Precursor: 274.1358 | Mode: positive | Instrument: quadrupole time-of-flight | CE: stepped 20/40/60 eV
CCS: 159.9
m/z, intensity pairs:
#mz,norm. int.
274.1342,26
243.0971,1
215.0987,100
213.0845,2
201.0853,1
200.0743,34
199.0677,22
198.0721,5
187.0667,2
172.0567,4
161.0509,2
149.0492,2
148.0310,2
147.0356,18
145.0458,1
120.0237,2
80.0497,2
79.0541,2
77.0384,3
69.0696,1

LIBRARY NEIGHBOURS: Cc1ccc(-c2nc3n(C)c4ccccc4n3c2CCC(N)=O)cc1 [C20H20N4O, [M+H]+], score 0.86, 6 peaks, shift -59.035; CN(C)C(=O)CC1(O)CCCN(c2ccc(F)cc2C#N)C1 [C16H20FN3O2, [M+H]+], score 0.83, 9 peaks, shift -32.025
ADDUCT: [M+H-H2O]+
CANDIDATE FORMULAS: C17H22ClNO (+0.3 ppm), C15H18FN3O2 (+2.7 ppm), C10H18F5N3O (+7.2 ppm), C8H15F2N9O (+8.0 ppm); 19 CHNOPSFCl formulas within 10 ppm
FORMULA: C15H18FN3O2
SMILES: CNC(=O)CC1(O)CCCN(c2ccc(F)cc2C#N)C1
